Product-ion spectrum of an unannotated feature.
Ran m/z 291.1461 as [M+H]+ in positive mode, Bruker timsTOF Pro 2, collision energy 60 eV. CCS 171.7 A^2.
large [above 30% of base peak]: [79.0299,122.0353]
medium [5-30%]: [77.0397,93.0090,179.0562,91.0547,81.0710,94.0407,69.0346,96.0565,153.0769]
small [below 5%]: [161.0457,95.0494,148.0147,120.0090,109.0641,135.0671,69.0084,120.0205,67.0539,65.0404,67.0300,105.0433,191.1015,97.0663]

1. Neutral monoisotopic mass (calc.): 290.1379
2. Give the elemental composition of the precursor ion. C14H19N4O3+
3. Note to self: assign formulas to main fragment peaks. 179.0562 C7H7N4O2+; 122.0353 C5H4N3O+; 94.0407 C4H4N3+; 91.0547 C7H7+; 81.0710 C6H9+; 79.0299 C4H3N2+; 77.0397 C6H5+; 69.0346 C4H5O+
4. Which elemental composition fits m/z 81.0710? C6H9+
5. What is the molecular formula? C14H18N4O3
6. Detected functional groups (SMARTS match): amide
7. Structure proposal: CNC(=O)c1ccc(NC(=O)C2CCOC2C2CC2)nn1
